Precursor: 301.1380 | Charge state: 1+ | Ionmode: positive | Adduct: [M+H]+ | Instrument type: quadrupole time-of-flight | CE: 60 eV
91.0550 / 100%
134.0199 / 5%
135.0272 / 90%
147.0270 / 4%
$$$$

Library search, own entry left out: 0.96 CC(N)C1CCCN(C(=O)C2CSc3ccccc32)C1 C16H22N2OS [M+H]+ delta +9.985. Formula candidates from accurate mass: C14H21FN2O2S (-0.2 ppm), C7H21FN8S2 (-2.5 ppm), C17H20N2OS (+3.6 ppm), C11H20ClF3N4 (-7.1 ppm), C12H20F4N2S (+8.0 ppm); 36 CHNOPSFCl formulas within 10 ppm. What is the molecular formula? C17H20N2OS. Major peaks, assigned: 147.0270 C9H7S+, 135.0272 C8H7S+, 134.0199 C8H6S+, 91.0550 C7H7+. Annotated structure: CC(C1CC1)N(CCC#N)C(=O)C1CSc2ccccc21.
